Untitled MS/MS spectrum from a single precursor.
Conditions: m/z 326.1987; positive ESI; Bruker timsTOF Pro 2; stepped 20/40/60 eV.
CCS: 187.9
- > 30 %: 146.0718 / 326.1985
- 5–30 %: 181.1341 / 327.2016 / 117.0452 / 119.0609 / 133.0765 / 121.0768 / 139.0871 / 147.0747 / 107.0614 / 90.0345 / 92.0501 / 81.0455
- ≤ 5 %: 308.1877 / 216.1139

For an [M+H]+ ion, the uncharged species has mass 326.1987 - 1.0073 = 325.1914 Da.
At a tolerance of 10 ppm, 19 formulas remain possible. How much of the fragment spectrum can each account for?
C15H24FN5O2 +0.1 ppm, 81%
C16H28N3O2P -1.5 ppm, 87%
C17H28ClN3O -2.1 ppm, 33%
C18H23N5O +3.6 ppm, 85%
C15H27N5OS -6.8 ppm, 81%
Equal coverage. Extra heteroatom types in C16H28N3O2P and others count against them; C18H23N5O stands (+3.6 ppm, RDBE 10).
Breaking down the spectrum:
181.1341 C10H17N2O+, loss of C8H7N3
146.0718 C8H8N3+, loss of C10H16N2O
139.0871 C7H11N2O+, loss of C11H13N3
133.0765 C8H9N2+, loss of C10H15N3O
121.0768 C7H9N2+, loss of C11H15N3O
119.0609 C7H7N2+, loss of C11H17N3O
117.0452 C7H5N2+, loss of C11H19N3O
Fragmentation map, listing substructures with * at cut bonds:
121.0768 *C(*)c1cnn(C(C)C)c1
119.0609 *c1nccc(C)c1C#N
117.0452 *c1nccc(C)c1C#N
Match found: C18H23N5O / Cc1ccnc(N2CC(CO)C(c3cnn(C(C)C)c3)C2)c1C#N
